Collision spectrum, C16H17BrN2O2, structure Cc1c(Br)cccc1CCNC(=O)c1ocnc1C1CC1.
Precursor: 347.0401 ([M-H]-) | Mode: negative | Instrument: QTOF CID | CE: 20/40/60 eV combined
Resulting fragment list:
108.045 100 C6H6NO-
347.041 49 C16H16BrN2O2-
81.035 21
80.052 7 C5H6N-
CCS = 179.0
